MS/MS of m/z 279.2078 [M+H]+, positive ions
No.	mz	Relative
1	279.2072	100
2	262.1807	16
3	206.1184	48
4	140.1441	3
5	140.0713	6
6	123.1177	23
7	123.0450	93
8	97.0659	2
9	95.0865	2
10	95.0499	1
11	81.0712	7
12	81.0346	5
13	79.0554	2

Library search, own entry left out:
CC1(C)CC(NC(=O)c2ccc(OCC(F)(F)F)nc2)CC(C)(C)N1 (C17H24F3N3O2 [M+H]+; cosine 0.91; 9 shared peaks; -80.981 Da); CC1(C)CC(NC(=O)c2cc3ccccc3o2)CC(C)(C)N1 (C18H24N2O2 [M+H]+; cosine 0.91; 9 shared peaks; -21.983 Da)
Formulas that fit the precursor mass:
C13H27FN2O3 (-0.2 ppm), C15H31ClO2 (-2.6 ppm), C16H26N2O2 (+3.9 ppm), C11H24F2N6 (-9.1 ppm), C9H23FN8O (+9.5 ppm); 9 CHNOPSFCl formulas within 10 ppm
Identify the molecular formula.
C16H26N2O2
Elucidated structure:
Cc1cc(C(=O)NC2CC(C)(C)NC(C)(C)C2)c(C)o1
MS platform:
Bruker timsTOF Pro 2
CE:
stepped 20/40/60 eV
